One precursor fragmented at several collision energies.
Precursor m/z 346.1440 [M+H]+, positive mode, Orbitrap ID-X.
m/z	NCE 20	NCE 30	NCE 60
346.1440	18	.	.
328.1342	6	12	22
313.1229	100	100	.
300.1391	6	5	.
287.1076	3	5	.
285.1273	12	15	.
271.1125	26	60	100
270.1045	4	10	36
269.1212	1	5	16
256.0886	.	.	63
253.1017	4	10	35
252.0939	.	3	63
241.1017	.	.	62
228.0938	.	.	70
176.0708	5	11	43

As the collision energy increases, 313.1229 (C22H17O2+) gives way to 271.1125 (C20H15O+) as the dominant ion.
Q: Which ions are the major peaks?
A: 328.1342 C22H18NO2+; 313.1229 C22H17O2+; 285.1273 C21H17O+; 271.1125 C20H15O+; 270.1045 C20H14O+; 269.1212 C20H15N+; 253.1017 C20H13+; 252.0939 C20H12+
Q: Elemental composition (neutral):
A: C22H19NO3
Q: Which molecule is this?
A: HDAC8-IN-1
Q: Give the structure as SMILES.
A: COc1ccc(C=CC(=O)NO)c(-c2ccc(-c3ccccc3)cc2)c1
